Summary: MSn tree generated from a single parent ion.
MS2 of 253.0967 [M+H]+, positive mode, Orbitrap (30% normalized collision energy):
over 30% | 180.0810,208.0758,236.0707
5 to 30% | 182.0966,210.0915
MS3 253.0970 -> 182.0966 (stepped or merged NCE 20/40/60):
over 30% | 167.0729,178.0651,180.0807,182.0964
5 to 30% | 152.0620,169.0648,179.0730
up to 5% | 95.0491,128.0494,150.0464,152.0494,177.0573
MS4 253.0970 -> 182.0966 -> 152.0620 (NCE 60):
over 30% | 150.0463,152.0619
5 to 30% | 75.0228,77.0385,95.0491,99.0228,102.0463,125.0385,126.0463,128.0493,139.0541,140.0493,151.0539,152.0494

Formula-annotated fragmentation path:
C15H13N2O2+ -(C2HNO2)-> C13H12N+ -(CH4N)-> C12H8+
Which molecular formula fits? C15H12N2O2
Which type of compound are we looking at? Benzazepines / Dibenzazepines
Output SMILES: NC(=O)N1c2ccccc2CC(=O)c2ccccc21
Annotated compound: Oxcarbazepine
